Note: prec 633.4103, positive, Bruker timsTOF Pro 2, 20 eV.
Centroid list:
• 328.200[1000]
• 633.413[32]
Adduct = [2M+Na]+
Formula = C17H27N3O2
Rdbe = 6
